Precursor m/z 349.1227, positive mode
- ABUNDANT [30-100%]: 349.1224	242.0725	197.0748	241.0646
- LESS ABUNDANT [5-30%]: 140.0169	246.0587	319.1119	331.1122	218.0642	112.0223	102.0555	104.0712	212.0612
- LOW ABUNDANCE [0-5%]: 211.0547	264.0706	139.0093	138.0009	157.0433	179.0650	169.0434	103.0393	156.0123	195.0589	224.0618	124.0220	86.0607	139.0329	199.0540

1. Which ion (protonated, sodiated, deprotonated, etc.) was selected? [M+H]+
2. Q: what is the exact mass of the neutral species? 348.1144
3. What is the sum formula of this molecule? C17H20N2O4S
4. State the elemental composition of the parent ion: C17H21N2O4S+
5. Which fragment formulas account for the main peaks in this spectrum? 331.1122 C17H19N2O3S+; 319.1119 C16H19N2O3S+; 246.0587 C13H12NO2S+; 242.0725 C10H14N2O3S+; 241.0646 C10H13N2O3S+; 218.0642 C12H12NOS+; 197.0748 C9H13N2OS+; 140.0169 C6H6NOS+
6. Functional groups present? amide; benzene ring; thiazole
7. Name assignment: N-[(1,3-dioxolan-4-yl)methyl]-2-{2-[(4-methylphenoxy)methyl]-1,3-thiazol-4-yl}acetamide
8. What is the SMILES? Cc1ccc(OCc2nc(CC(=O)NCC3COCO3)cs2)cc1
9. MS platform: Bruker timsTOF Pro 2
10. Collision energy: 20 eV
11. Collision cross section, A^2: 188.2
